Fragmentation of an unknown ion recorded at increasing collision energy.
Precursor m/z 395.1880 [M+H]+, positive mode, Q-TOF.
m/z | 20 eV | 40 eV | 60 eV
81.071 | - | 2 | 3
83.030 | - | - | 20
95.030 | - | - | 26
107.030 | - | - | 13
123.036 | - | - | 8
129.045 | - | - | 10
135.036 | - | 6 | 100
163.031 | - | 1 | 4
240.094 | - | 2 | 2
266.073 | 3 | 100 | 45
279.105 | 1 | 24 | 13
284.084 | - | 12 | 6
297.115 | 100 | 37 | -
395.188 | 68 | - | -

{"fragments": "297.115 C16H14FN4O+; 284.084 C15H11FN3O2+; 279.105 C16H12FN4+; 266.073 C15H9FN3O+; 95.030 C6H4F+", "formula": "C22H23FN4O2", "smiles": "CN(C(=O)c1nc(-c2ccccc2)n(-c2ccc(F)cc2)n1)C1CCC(O)CC1"}
